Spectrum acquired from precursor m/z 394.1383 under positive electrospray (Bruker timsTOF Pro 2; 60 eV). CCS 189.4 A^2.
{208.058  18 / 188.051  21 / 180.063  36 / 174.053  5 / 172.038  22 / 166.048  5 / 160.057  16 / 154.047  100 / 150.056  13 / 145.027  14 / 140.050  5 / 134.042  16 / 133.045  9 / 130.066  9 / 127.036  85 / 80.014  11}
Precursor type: [M+H]+. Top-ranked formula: C19H18F3N3O3. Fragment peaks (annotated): 174.053 C8H7F3N+; 172.038 C8H5F3N+; 140.050 C10H6N+; 130.066 C9H8N+. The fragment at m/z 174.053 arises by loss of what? C11H12N2O3. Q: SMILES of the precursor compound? O=C(NC1CCN(c2ccccc2C(F)(F)F)C1=O)c1onc2c1CCCC2.
